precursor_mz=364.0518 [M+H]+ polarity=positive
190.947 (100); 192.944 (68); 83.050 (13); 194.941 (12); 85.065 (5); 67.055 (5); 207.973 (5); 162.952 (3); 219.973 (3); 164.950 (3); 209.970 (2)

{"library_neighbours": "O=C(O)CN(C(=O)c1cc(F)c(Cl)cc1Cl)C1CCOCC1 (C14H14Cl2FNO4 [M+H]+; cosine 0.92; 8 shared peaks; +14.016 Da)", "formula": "C15H16Cl2FNO4", "fragments": "190.947 C7H2Cl2FO+, 85.065 C5H9O+, 83.050 C5H7O+", "groups": "carboxylic acid; amide; benzene ring; aryl fluoride; aryl chloride", "smiles": "C1COCCC1N(CCC(=O)O)C(=O)c1cc(F)c(Cl)cc1Cl", "instrument": "Bruker timsTOF Pro 2", "collision_energy": "40 eV", "ccs": "174.1"}
